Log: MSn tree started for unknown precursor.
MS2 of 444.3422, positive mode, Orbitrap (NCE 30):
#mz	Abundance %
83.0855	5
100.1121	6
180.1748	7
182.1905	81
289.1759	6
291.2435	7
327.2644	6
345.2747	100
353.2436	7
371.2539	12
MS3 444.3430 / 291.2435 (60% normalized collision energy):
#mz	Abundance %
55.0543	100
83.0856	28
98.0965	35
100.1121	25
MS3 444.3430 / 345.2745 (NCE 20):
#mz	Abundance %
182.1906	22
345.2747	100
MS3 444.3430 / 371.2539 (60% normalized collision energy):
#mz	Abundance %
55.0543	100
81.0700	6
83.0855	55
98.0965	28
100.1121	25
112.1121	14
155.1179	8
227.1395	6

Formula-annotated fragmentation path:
C23H46N3O5+, minus C5H15NO4 gives C18H31N2O+
C23H46N3O5+, minus C5H9NO gives C18H37N2O4+
C23H46N3O5+, minus C4H11N gives C19H35N2O5+
1. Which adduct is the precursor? [M+H]+
2. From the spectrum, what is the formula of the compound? C23H45N3O5
3. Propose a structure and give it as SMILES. CC(C)(C)NC(=O)N(CCCCCCN1CC(O)C(O)C(O)C1CO)C1CCCCC1
